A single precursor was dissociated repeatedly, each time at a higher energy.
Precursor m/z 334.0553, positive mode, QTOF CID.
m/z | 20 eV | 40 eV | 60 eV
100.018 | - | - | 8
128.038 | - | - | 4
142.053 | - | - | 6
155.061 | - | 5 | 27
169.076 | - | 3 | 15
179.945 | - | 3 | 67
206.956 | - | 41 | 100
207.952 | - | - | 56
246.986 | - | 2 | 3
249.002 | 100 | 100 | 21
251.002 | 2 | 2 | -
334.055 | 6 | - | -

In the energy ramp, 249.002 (C11H10BrN2+) starts as the base peak and 206.956 (C8H4BrN2+) ends as it.
adduct: [M+H]+
fragments: 249.002 C11H10BrN2+, 206.956 C8H4BrN2+, 179.945 C7H3BrN+, 169.076 C11H9N2+, 155.061 C10H7N2+
formula: C15H16BrN3O
smiles: N#Cc1ccc(N2CCCC2C(=O)NC2CC2)c(Br)c1
